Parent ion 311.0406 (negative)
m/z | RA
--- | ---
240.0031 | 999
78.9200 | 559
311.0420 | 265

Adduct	[M-H]-
Formula	C13H17BrN2O2
Fragments	240.0031 C10H11BrNO-, 78.9200 Br-
Smiles	Cc1cc(CCC(=O)NCCC(N)=O)ccc1Br
Instrument	Bruker timsTOF Pro 2
Collision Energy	20/40/60 eV combined
Ccs	167.7
